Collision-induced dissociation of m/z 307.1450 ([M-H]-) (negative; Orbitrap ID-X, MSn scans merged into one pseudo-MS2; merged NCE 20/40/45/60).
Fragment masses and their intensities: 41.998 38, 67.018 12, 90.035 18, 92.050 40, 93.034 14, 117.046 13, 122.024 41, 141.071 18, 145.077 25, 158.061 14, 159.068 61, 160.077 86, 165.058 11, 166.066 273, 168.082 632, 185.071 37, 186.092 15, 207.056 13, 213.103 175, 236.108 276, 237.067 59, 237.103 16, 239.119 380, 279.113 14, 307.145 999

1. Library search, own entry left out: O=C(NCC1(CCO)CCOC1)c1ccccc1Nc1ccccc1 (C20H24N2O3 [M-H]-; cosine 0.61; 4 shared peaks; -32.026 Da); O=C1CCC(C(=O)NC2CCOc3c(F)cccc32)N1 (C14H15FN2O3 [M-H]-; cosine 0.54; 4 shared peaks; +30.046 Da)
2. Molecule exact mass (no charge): 308.1525
3. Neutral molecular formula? C19H20N2O2
4. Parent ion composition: C19H19N2O2-
5. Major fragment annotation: 239.119 C15H15N2O-; 237.067 C14H9N2O2-; 213.103 C13H13N2O-; 168.082 C12H10N-; 166.066 C12H8N-; 160.077 C10H10NO-; 159.068 C10H9NO-; 92.050 C6H6N-
6. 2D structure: CCN(C(=O)c1cccc(NC(=O)C2CC2)c1)c1ccccc1
